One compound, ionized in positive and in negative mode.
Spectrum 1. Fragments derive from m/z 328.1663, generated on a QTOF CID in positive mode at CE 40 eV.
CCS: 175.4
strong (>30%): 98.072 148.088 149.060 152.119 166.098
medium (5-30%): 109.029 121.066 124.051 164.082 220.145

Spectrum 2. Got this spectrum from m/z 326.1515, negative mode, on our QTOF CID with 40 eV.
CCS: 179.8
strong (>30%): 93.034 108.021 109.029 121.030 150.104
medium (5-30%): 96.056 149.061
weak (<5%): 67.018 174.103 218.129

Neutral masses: 327.1590 from 328.1663 as [M+H]+; 327.1588 from 326.1515 as [M-H]-.
1. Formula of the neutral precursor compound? C18H21N3O3
2. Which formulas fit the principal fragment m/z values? from the [M-H]- precursor, 150.104 C8H12N3-, 149.061 C9H9O2-, 121.030 C7H5O2-, 109.029 C6H5O2-, 93.034 C6H5O-
3. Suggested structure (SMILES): Cc1cnn(CC2CC2)c1NC(=O)C1Oc2ccccc2OC1C
